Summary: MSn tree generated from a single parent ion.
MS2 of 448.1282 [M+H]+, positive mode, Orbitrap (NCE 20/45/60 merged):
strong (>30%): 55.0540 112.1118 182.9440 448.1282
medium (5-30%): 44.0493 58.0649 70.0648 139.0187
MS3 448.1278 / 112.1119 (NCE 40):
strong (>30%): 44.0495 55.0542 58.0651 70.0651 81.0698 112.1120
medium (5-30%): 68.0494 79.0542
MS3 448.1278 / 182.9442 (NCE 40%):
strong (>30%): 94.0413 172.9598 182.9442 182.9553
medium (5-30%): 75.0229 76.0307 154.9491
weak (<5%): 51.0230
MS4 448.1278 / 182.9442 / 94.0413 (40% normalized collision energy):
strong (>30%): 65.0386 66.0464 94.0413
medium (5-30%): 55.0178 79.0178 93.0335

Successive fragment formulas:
C23H28BrFNO2+, minus C16H14BrFO2 gives C7H14N+
C23H28BrFNO2+, minus C16H24FNO gives C7H4BrO+
Provide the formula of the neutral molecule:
C23H27BrFNO2
Give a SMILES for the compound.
C=CCN(C)CCCCCCOc1ccc(C(=O)c2ccc(Br)cc2)c(F)c1
Structure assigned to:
Ro 48-8071
